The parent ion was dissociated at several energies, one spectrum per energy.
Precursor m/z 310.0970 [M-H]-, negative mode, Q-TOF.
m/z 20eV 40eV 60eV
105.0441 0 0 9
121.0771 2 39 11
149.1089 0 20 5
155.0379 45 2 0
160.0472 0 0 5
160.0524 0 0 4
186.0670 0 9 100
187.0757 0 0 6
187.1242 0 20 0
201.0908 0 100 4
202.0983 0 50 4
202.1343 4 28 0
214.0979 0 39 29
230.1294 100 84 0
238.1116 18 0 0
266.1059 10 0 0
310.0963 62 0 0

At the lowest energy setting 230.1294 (C13H16N3O-) is the base peak; at the highest, 186.0670 (C10H8N3O-) is.
For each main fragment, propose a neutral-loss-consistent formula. 266.1059 C13H17ClN3O-; 238.1116 C12H17ClN3-; 230.1294 C13H16N3O-; 214.0979 C12H12N3O-; 202.1343 C12H16N3-; 202.0983 C11H12N3O-; 186.0670 C10H8N3O-; 155.0379 C7H8ClN2-
What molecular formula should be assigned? C14H18ClN3O3
Q: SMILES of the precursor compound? CC(C)c1ncc(Cl)c(C(=O)NC2(C(=O)O)CCCC2)n1
What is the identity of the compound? 1-[5-chloro-2-(propan-2-yl)pyrimidine-4-amido]cyclopentane-1-carboxylic acid
